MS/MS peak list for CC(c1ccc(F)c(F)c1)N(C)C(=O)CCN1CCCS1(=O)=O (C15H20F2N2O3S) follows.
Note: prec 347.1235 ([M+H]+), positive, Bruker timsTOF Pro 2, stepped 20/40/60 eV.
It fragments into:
91.0547 39
101.0388 157
115.0360 39
121.0451 81
134.0275 700
141.0516 628
176.0379 30
189.0701 40
207.0801 999
CCS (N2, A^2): 174.6
